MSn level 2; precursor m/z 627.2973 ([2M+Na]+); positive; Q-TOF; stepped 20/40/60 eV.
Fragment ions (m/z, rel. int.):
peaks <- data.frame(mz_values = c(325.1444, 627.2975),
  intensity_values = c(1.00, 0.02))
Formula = C16H19FN4O
